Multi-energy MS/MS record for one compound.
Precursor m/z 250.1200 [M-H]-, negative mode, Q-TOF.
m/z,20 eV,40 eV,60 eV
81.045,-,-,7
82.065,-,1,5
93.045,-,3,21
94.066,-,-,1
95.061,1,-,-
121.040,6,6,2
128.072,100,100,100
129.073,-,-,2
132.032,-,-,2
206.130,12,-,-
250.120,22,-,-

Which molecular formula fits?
C12H17N3O3
Name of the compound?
2-methyl-1-[2-(5-methyl-1H-pyrazol-1-yl)acetyl]pyrrolidine-2-carboxylic acid
SMILES:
Cc1ccnn1CC(=O)N1CCCC1(C)C(=O)O
